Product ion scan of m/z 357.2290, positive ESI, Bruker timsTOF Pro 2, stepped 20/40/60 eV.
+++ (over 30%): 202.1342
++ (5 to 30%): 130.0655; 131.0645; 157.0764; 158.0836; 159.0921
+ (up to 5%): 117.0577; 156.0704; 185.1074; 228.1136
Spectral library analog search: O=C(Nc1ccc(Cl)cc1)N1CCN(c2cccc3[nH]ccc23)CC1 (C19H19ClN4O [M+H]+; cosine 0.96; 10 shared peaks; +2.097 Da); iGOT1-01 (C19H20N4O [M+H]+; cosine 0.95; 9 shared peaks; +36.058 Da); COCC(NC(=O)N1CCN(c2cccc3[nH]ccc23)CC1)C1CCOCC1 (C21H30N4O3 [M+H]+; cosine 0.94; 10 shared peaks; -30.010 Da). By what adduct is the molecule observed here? [M+H]+. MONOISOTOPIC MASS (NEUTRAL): 356.2212. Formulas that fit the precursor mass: C20H28N4O2 (+1.4 ppm), C12H33ClN8S (-5.7 ppm), C15H26F2N8 (-8.8 ppm), C20H33FO2S (+9.0 ppm); 36 CHNOPSFCl formulas within 10 ppm. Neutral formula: C20H28N4O2. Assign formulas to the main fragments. 202.1342 C12H16N3+, 159.0921 C10H11N2+, 157.0764 C10H9N2+. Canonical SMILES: O=C(NCCC1CCCOC1)N1CCN(c2cccc3[nH]ccc23)CC1.
